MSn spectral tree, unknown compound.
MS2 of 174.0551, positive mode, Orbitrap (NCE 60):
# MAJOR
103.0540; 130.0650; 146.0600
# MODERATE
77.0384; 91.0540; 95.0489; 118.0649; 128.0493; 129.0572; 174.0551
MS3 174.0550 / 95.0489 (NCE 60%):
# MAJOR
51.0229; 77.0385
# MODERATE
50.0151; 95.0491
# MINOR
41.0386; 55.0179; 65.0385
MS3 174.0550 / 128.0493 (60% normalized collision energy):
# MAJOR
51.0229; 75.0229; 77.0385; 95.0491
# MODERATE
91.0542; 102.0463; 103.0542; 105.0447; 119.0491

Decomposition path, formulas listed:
C10H8NO2+, minus CH2O2 gives C9H6N+
Adduct: [M+H]+
Formula: C10H7NO2
Smiles: c1ccc2nccc(C(=O)O)c2c1
Name: Quinoline-4-carboxylic acid
